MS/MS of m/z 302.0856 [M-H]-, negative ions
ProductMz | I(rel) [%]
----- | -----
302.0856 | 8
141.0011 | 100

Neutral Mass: 303.0929
Formula: C16H17NO3S
Smiles: c1(NC(=O)CCS(=O)(=O)c2ccccc2)ccccc1C
Instrument: Orbitrap ID-X
Collision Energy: 20% (normalized)
